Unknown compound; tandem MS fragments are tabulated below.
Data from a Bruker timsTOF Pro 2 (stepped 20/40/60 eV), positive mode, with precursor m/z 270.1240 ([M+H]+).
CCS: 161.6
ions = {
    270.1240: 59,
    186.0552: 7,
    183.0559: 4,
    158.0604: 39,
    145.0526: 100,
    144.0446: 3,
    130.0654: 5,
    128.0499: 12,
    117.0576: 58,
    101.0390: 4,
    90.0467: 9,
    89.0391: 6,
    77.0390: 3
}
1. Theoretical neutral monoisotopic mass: 269.1164
2. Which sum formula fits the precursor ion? C15H16N3O2+
3. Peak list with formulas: 158.0604 C10H8NO+; 145.0526 C9H7NO+; 117.0576 C8H7N+
4. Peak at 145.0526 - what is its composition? C9H7NO+
5. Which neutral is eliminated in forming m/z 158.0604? C5H8N2O
6. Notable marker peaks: 77.0390 = phenyl
7. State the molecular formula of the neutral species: C15H15N3O2
8. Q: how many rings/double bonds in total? 10
9. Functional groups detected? benzene ring, pyridine
10. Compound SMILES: CC(C)c1nnc(COc2cccc3cccnc23)o1
